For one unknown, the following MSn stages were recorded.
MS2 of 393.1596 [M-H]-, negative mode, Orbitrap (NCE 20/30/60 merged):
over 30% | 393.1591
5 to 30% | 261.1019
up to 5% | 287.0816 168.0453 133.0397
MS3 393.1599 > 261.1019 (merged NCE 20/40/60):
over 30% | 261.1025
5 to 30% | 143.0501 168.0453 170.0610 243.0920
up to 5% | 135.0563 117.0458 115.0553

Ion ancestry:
C26H21N2O2- -(C9H8O)-> C17H13N2O-
Formula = C26H22N2O2
Smiles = CC(C(=O)Nc1cccc(N=Cc2c(O)ccc3ccccc23)c1)c1ccccc1
Name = Salermide
